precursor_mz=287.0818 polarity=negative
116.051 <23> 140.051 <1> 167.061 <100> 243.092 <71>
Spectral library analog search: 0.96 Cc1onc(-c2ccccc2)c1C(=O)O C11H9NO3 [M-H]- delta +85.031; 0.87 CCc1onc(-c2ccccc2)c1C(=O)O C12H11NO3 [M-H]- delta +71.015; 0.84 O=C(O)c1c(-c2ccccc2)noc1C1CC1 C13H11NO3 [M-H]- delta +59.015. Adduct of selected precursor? [M-H]-. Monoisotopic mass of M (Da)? 288.0899. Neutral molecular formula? C18H12N2O2. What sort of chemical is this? Substituted pyrroles. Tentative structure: c1cccc2c(C=C(C#N)C(=O)O)cn(-c3ccccc3)c12. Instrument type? Orbitrap ID-X, MSn scans merged into one pseudo-MS2. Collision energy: stepped or merged NCE 15/20/40/60.
